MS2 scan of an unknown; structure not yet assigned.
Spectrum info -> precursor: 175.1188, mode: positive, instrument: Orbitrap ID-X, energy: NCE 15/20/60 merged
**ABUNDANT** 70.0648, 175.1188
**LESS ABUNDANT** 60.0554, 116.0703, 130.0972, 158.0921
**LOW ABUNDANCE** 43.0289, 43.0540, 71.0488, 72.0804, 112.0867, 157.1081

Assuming [M+H]+, subtracting the adduct gives 175.1188 - 1.0073 = 174.1115 Da for the neutral.
Only C6H14N4O2 satisfies the 5 ppm criterion, deviating by -0.9 ppm (RDBE 2).
Major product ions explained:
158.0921 C6H12N3O2+, loss of ammonia (H3N)
130.0972 C5H12N3O+, loss of CH3NO
116.0703 C5H10NO2+, loss of CH5N3
70.0648 C4H8N+, loss of C2H7N3O2
60.0554 CH6N3+, loss of C5H9NO2
Suggested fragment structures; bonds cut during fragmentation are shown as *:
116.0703 *CCCC(N)C(=O)O
70.0648 *CCCC(*)N
60.0554 *N=C(N)N
Record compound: Arginine [C6H14N4O2] NC(N)=NCCCC(N)C(=O)O
Biosynthetic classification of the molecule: Amino acids and Peptides / Small peptides
